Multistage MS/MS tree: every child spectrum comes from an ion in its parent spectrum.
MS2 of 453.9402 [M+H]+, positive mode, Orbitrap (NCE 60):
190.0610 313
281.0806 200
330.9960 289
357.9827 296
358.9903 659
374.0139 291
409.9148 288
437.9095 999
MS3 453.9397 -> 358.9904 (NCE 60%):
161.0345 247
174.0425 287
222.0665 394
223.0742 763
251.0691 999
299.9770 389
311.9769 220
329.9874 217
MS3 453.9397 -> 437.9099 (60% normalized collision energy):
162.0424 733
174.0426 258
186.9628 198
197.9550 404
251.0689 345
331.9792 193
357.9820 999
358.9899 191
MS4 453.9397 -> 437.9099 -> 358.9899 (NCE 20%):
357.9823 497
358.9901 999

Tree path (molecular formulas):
C16H14Br2N3O3+ -(CH4Br)-> C15H10BrN3O3+
C16H14Br2N3O3+ -(CH4)-> C15H10Br2N3O3+ -(Br)-> C15H10BrN3O3+
1. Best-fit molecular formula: C16H13Br2N3O3
2. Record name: WHI-P97
3. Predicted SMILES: COc1cc2ncnc(Nc3cc(Br)c(O)c(Br)c3)c2cc1OC
